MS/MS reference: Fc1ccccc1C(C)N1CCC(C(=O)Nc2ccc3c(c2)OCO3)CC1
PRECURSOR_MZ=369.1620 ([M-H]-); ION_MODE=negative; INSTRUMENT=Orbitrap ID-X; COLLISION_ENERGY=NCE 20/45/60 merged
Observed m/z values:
<pre>
44.998;10
107.037;10
134.025;52
217.099;11
341.169;9
369.162;100
</pre>
